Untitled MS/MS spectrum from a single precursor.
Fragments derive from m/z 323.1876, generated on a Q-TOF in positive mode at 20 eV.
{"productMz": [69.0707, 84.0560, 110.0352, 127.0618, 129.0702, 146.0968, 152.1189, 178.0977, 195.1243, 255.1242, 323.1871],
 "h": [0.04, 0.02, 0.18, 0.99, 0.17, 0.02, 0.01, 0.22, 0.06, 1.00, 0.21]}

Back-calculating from [M+H]+, 323.1876 - 1.0073 yields a neutral mass of 322.1803 Da.
Got 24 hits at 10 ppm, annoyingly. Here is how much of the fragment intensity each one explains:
C16H23FN4O2 -0.6 ppm, 61%
C19H22N4O +3.0 ppm, 98%
C9H20F2N10O +4.2 ppm, 90%
C11H26N6O3S +5.0 ppm, 75%
C16H26N4OS -7.5 ppm, 61%
Fragment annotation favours C19H22N4O, with a +3.0 ppm error and RDBE of 11.
Which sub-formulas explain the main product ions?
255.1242 C14H15N4O+, loss of C5H8
195.1243 C9H15N4O+, loss of C10H8
178.0977 C9H12N3O+, loss of C10H11N
129.0702 C10H9+, loss of C9H14N4O
110.0352 C4H4N3O+, loss of C15H19N
Candidate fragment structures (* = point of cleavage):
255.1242 *n1cc(NC(=O)N2C3CCC2c2ccccc23)cn1
195.1243 *N(*)C(=O)Nc1cnn(C(C)C2CC2)c1
178.0977 *C(=O)Nc1cnn(C(C)C2CC2)c1
129.0702 *C1CCC(*)c2ccccc21
The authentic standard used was N-[1-(1-cyclopropylethyl)-1H-pyrazol-4-yl]-11-azatricyclo[6.2.1.0,2,7]undeca-2,4,6-triene-11-carboxamide, C19H22N4O, SMILES CC(C1CC1)n1cc(NC(=O)N2C3CCC2c2ccccc23)cn1.
